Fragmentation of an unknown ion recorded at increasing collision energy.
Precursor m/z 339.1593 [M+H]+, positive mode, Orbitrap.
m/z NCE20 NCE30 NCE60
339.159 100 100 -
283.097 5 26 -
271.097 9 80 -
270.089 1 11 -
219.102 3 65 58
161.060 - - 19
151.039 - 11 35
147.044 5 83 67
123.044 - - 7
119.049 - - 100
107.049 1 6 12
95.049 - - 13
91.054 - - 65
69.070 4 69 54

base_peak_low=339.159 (C21H23O4+); base_peak_high=119.049 (C8H7O+)
{"formula": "C21H22O4", "class": "Phenylpropanoids and polyketides > Flavonoids > Flavans", "smiles": "COc1cc2c(cc1CC=C(C)C)C(=O)CC(c1ccc(O)cc1)O2", "name": "Bavachinin", "main_family": "Fabaceae"}
